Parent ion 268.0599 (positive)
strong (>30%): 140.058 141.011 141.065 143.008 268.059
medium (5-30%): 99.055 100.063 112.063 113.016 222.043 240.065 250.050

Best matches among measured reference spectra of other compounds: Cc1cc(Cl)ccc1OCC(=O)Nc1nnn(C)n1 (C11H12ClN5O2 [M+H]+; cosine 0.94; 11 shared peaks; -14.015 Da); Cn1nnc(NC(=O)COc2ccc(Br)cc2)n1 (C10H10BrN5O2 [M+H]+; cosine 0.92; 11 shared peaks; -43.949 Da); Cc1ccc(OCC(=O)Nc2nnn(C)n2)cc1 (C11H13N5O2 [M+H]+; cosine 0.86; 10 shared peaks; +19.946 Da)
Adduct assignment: [M+H]+
Predicted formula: C10H10ClN5O2
Precursor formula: C10H11ClN5O2+
What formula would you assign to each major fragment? 250.050 C10H9ClN5O+, 240.065 C9H11ClN5O+, 141.011 C7H6ClO+, 140.058 C4H6N5O+, 113.016 C6H6Cl+, 112.063 C3H6N5+, 100.063 C2H6N5+
What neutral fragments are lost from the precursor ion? H2O (water) to 250.050; CO (carbon monoxide) to 240.065
What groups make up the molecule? amide, benzene ring, aryl chloride
Structure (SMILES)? Cn1nnc(NC(=O)COc2ccc(Cl)cc2)n1
Which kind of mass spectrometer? Bruker timsTOF Pro 2
Which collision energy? 20 eV
CCS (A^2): 161.1
